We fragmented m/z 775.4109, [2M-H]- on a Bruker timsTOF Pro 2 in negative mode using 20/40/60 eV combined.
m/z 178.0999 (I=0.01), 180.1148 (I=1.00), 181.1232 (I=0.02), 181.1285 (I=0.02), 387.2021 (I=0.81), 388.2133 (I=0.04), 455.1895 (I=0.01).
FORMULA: C18H27F3N4O2
FRAGMENTS: 180.1148 C9H14N3O-
SMILES: CCc1n[nH]c(=O)c(CNC(=O)NC(C2CCCCC2)C(F)(F)F)c1CC
NAME: 1-(1-cyclohexyl-2,2,2-trifluoroethyl)-3-[(5,6-diethyl-3-oxo-2,3-dihydropyridazin-4-yl)methyl]urea
